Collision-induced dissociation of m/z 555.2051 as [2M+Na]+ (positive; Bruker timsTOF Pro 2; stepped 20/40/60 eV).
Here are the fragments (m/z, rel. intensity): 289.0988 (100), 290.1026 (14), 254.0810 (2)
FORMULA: C13H18N2O2S
PRECURSOR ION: C26H36N4NaO4S2+
